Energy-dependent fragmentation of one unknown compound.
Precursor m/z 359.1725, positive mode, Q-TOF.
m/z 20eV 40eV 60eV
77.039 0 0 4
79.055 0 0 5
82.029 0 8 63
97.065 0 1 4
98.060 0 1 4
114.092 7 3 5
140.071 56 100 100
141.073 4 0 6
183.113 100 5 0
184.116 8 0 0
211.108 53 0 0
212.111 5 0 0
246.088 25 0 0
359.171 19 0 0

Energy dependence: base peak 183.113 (C9H15N2O2+) at low CE -> 140.071 (C7H10NO2+) at high CE.
Adduct	[M+H]+
Formula	C18H22N4O4
Name	N-{1-[3-(2-methoxyphenyl)-1,2,4-oxadiazol-5-yl]ethyl}-8-oxa-3-azabicyclo[3.2.1]octane-3-carboxamide
Smiles	COc1ccccc1-c1noc(C(C)NC(=O)N2CC3CCC(C2)O3)n1
